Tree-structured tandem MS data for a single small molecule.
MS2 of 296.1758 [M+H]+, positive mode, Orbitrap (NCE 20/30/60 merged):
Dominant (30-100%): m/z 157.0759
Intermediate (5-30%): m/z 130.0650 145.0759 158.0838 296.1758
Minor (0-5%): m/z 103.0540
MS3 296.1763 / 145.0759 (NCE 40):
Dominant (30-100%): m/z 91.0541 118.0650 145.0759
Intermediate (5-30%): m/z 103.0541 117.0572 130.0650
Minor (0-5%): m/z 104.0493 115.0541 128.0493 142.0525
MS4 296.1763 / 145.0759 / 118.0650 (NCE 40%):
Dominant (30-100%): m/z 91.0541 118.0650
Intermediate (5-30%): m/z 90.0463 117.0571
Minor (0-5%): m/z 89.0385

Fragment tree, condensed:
C18H22N3O+, minus C9H13NO gives C9H9N2+, minus CHN gives C8H8N+
{"formula": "C18H21N3O", "smiles": "C(=O)(NCc1ccc(-c2cnc[nH]2)cc1)C1CC12CCCC2", "name": "N-{[4-(1H-imidazol-4-yl)phenyl]methyl}spiro[2.4]heptane-1-carboxamide"}
